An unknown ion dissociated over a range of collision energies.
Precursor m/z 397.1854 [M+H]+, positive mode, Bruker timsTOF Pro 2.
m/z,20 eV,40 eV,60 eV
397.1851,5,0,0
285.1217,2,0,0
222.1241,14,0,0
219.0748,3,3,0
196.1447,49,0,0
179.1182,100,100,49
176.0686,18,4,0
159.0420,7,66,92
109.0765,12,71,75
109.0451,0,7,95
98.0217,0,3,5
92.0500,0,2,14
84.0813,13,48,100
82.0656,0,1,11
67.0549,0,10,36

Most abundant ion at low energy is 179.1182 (C10H15N2O+); at high energy it is 84.0813 (C5H10N+).
Assign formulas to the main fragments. 222.1241 C11H16N3O2+; 196.1447 C10H18N3O+; 179.1182 C10H15N2O+; 176.0686 C8H9F3N+; 159.0420 C8H6F3+; 109.0765 C6H9N2+; 92.0500 C6H6N+; 84.0813 C5H10N+. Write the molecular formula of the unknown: C19H23F3N4O2. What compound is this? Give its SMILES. CC(C)c1nc(C2(NC(=O)NC(c3ccccc3)C(F)(F)F)CCCC2)no1.
